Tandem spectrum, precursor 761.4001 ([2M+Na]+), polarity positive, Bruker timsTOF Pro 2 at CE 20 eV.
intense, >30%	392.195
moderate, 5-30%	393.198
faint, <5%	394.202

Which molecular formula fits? C21H27N3O3.
